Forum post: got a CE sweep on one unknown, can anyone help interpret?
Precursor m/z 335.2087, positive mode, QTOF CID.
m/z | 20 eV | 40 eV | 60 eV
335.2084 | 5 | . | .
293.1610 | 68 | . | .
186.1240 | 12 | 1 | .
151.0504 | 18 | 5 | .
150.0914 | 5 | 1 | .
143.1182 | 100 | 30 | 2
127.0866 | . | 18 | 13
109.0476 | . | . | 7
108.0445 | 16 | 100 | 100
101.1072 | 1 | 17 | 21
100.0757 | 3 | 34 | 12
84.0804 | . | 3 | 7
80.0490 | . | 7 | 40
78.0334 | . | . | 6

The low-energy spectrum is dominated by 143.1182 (C7H15N2O+), the high-energy spectrum by 108.0445 (C6H6NO+).
Adduct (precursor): [M+H]+
MS2 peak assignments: 293.1610 C14H21N4O3+; 186.1240 C8H16N3O2+; 151.0504 C7H7N2O2+; 143.1182 C7H15N2O+; 127.0866 C6H11N2O+; 108.0445 C6H6NO+; 101.1072 C5H13N2+; 100.0757 C5H10NO+
State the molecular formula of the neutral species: C17H26N4O3
Predicted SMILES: C(NC(=O)N1CCCN(C(C)=O)CC1)c1cccnc1OC(C)C
